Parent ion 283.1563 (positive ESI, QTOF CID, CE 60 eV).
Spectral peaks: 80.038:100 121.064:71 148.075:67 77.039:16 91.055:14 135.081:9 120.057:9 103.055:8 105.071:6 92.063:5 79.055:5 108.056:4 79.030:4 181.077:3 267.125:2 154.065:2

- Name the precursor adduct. [M+H]+
- what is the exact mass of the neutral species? 282.1481
- Ion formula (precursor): C16H19N4O+
- Which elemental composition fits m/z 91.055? C7H7+
- Which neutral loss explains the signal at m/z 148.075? C7H9N3
- Peaks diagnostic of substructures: 91.055 = benzyl/tropylium, 77.039 = phenyl
- Formula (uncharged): C16H18N4O
- Note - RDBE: 10
- Anyone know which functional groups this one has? methoxy; aniline nitrogen; benzene ring; pyridine
- Assigned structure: COc1cc(CNc2ccc3nc(C)nn3c2)ccc1C
